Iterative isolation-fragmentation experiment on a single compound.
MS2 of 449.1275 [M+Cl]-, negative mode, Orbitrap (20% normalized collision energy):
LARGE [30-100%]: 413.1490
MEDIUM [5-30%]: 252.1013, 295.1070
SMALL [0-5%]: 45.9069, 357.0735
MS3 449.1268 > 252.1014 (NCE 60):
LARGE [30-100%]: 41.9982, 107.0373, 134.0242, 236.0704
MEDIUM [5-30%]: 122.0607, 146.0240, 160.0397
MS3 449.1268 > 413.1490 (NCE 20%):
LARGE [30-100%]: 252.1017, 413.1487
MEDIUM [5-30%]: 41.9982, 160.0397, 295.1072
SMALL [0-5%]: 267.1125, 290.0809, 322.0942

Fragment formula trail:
C25H22ClN2O4- -(ClH)-> C25H21N2O4-
Write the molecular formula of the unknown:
C25H22N2O4
Output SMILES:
COc1cccc(NC(=O)C(Cc2ccccc2)NC(=O)c2cc3ccccc3o2)c1
Which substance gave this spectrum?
EiM08-08779
